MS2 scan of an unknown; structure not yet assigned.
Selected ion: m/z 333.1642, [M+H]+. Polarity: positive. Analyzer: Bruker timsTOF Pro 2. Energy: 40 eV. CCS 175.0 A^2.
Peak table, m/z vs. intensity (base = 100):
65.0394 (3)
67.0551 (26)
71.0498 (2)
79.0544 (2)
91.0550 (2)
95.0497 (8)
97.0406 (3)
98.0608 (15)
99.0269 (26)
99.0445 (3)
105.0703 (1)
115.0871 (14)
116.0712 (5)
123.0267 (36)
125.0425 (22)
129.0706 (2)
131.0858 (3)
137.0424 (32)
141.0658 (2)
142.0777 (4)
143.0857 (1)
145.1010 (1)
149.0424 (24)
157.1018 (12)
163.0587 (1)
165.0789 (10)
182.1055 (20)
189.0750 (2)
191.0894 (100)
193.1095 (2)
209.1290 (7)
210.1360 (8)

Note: [M+H]+ assumed; M = 333.1642 - 1.0073 = 332.1569 Da.
Considering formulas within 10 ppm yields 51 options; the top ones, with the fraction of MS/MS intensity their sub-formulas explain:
C15H25FN2O3S -0.2 ppm, 84%
C16H29O3PS -1.7 ppm, 66%
C18H24N2O2S +3.2 ppm, 89%
C13H25ClN6S +5.8 ppm, 72%
C13H22F2N6S -7.7 ppm, 67%
C18H24N2O2S accounts for the largest share of fragment intensity and is selected (+3.2 ppm, RDBE 8).
Key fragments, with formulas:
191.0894 C12H15S+, loss of C6H10N2O2
137.0424 C8H9S+, loss of C10H16N2O2
123.0267 C7H7S+, loss of C11H18N2O2
99.0269 C5H7S+, loss of C13H18N2O2
67.0551 C5H7+, loss of C13H18N2O2S
Here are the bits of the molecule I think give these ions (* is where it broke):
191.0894 *C1(Sc2ccc(C)cc2)CCCC1
123.0267 *Sc1ccc(C)cc1
99.0269 *SC1(*)CCCC1
67.0551 *C1(*)CCCC1
Structure: C(=O)(NC1CCC(=O)NC1)C1(Sc2ccc(C)cc2)CCCC1 (C18H24N2O2S).
Without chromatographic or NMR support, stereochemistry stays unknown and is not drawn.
